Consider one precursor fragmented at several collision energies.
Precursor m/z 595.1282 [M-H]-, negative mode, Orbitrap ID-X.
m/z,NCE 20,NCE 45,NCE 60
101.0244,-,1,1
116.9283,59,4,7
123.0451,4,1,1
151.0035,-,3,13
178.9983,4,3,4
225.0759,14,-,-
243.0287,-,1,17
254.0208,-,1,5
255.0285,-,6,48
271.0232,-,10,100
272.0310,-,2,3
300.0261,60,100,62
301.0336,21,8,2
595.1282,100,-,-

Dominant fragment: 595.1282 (C26H27O16-) at low energy, 271.0232 (C14H7O6-) at high energy.
- Which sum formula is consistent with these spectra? C26H28O16
- SMILES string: O=c1c(OC2OC(CO)C(O)C(O)C2OC2OCC(O)(CO)C2O)c(-c2ccc(O)c(O)c2)oc2cc(O)cc(O)c12
